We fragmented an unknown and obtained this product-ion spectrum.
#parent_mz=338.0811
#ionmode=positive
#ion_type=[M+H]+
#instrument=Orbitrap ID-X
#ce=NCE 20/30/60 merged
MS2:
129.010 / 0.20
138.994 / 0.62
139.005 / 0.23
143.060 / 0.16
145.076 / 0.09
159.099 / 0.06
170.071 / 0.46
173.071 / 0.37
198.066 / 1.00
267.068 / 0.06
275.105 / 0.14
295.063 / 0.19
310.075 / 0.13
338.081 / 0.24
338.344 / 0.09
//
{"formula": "C17H12ClN5O", "smiles": "Cc1ccc(-n2nnnc2C(C#N)C(=O)c2cccc(Cl)c2)cc1"}
